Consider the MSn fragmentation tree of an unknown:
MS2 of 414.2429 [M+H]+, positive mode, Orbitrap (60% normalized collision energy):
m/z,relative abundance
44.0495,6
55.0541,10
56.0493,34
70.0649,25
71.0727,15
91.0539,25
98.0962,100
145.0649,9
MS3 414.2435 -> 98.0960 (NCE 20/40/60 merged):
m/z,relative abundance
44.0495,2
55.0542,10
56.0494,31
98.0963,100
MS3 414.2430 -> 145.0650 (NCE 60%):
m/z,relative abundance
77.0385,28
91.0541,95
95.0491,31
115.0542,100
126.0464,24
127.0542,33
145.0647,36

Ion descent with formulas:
C28H32NO2+ -(C22H20O2)-> C6H12N+
C28H32NO2+ -(C18H23NO)-> C10H9O+
Formula	C28H31NO2
Smiles	Oc1ccc2c(c1)CCC(c1ccccc1)C2c1ccc(OCCN2CCCC2)cc1
Name	Lasofoxifene
